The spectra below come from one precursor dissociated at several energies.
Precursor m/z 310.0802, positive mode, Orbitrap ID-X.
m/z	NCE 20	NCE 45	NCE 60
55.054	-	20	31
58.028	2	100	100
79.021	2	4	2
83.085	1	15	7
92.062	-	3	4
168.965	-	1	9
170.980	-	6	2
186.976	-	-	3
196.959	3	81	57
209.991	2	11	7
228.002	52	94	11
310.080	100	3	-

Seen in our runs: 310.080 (C15H21BrNO+) tops the low-energy scan, 58.028 (C2H4NO+) tops the high-energy scan.
adduct	[M+H]+
formula	C15H20BrNO
smiles	Cc1ccc(C(=O)N(C)C2CCCCC2)cc1Br
